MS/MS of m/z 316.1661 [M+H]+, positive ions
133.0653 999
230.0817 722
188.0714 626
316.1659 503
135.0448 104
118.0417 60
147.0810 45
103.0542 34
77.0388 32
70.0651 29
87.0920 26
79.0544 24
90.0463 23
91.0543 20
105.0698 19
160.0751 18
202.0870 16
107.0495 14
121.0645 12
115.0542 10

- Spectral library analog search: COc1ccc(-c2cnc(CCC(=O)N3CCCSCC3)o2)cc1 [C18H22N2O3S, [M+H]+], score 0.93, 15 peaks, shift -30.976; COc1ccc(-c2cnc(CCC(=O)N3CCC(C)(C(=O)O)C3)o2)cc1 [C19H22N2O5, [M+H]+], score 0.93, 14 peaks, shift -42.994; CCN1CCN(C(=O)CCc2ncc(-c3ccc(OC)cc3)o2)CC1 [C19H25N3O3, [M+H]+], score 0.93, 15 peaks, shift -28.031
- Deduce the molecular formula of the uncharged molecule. C17H21N3O3
- Give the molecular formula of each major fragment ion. 230.0817 C13H12NO3+; 188.0714 C11H10NO2+; 77.0388 C6H5+
- Which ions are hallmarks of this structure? 77.0388 = phenyl, 70.0651 = pyrrolinium (proline/pyrrolidine immonium)
- Annotated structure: COc1ccc(-c2cnc(CCC(=O)N3CCC(N)C3)o2)cc1
- MS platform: Bruker timsTOF Pro 2
- CE: 20/40/60 eV combined
- CCS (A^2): 180.8
